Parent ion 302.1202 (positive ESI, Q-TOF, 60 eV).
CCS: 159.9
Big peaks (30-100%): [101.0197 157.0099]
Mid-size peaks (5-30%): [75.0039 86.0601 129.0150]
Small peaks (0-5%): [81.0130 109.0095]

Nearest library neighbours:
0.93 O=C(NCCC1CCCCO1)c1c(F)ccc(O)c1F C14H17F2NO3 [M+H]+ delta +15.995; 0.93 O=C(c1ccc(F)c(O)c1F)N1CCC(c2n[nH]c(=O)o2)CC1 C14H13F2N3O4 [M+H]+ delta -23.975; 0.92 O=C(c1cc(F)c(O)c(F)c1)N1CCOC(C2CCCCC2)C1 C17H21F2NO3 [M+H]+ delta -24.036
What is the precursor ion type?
[M+H]+
Neutral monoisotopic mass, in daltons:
301.1126
Candidate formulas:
C9H23N3O4S2 (-0.2 ppm), C14H17F2NO4 (+1.2 ppm), C9H20FN3O5S (+7.2 ppm); 37 CHNOPSFCl formulas within 10 ppm
Best-fit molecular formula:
C14H17F2NO4
Give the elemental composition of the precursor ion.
C14H18F2NO4+
Which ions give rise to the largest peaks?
157.0099 C7H3F2O2+; 129.0150 C6H3F2O+; 101.0197 C5H3F2+; 86.0601 C4H8NO+
Does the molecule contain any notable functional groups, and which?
amide, phenol, methoxy, benzene ring, morpholine, aryl fluoride
Best-matching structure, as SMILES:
COCCC1COCCN1C(=O)c1ccc(O)c(F)c1F
